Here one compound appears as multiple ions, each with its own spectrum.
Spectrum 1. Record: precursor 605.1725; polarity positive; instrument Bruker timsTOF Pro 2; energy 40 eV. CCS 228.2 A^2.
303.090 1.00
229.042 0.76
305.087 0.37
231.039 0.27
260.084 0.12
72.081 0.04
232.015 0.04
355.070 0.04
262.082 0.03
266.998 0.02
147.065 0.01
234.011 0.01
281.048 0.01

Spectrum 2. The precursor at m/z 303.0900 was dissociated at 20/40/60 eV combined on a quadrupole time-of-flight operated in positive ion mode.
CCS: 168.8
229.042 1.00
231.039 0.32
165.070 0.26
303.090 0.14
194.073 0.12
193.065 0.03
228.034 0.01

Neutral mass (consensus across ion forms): 302.0826 from 605.1725 as [2M+H]+, 302.0827 from 303.0900 as [M+H]+
Neutral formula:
C16H15ClN2O2
Main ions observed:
from the [M+H]+ precursor, 229.042 C14H10ClO+, 165.070 C13H9+
Molecular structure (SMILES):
CN1C(=O)NC2CC1(C)Oc1c2cc(Cl)c2ccccc12
